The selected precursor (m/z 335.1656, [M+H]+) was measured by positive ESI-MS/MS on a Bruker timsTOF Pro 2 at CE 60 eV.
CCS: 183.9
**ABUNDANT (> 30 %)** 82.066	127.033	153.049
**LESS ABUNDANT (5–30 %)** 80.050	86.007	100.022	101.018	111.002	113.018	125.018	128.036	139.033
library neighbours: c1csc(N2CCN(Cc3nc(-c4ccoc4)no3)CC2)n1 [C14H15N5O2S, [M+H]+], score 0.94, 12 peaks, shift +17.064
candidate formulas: C15H22N6OS (+2.2 ppm), C14H23F5O3 (+4.8 ppm), C20H24F2S (+4.9 ppm), C11H22N6O6 (-5.3 ppm), C9H22ClF3N8 (-7.4 ppm); 43 CHNOPSFCl formulas within 10 ppm
formula: C15H22N6OS
precursor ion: C15H23N6OS+
fragments: 153.049 C7H9N2S+; 139.033 C6H7N2S+; 127.033 C5H7N2S+; 125.018 C5H5N2S+; 111.002 C4H3N2S+; 101.018 C3H5N2S+; 82.066 C5H8N+; 80.050 C5H6N+
smiles: Cc1nn(C)c(C)c1NC(=O)CN1CCN(c2nccs2)CC1
